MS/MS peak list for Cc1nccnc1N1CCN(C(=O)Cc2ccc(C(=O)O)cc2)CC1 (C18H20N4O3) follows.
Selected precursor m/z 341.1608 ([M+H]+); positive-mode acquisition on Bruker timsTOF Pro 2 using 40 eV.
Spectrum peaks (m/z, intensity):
<pre>
[93.046, 27]
[95.061, 135]
[96.068, 49]
[107.050, 57]
[109.076, 50]
[110.072, 28]
[117.034, 42]
[134.072, 23]
[135.045, 334]
[136.088, 999]
[145.029, 614]
[162.104, 26]
[177.114, 37]
[179.130, 354]
[206.083, 35]
[232.097, 110]
</pre>
Collision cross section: 168.3
